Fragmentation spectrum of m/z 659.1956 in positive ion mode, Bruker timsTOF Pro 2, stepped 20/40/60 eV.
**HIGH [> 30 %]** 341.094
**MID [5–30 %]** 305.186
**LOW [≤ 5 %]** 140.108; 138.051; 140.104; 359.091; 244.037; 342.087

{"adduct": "[2M+Na]+", "neutral_mass": "318.1038", "precursor_ion": "C32H36N4NaO6S2+", "fragments": "140.108 C8H14NO+", "formula": "C16H18N2O3S", "rdbe": "9", "groups": "carboxylic acid, amide, benzene ring, pyrrolidine, thiazole", "smiles": "O=C(O)C1CCCN1C(=O)CCCc1nc2ccccc2s1"}
